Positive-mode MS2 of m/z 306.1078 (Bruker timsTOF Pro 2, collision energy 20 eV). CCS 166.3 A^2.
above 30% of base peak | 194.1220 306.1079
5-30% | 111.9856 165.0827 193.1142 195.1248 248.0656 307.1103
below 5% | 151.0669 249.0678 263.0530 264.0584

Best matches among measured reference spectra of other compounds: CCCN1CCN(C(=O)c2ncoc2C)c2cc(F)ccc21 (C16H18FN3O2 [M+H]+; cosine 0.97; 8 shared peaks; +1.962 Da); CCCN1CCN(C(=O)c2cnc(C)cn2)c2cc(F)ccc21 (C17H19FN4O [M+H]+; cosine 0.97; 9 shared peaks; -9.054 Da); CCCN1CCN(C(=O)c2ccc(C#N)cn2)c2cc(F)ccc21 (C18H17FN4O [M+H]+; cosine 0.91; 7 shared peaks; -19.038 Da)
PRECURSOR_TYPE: [M+H]+
Formulas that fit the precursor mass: C10H11F4N7 (-2.2 ppm), C15H16FN3OS (+2.3 ppm), C10H22F2NO3PS (-6.8 ppm), C7H15ClF3N7O (+8.7 ppm), C8H17F2N3O7 (-9.6 ppm); 44 CHNOPSFCl formulas within 10 ppm
Formula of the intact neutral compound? C15H16FN3OS
Functional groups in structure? amide, aniline nitrogen, benzene ring, thiazole, aryl fluoride
Resolved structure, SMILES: CCCN1CCN(C(=O)c2cscn2)c2cc(F)ccc21
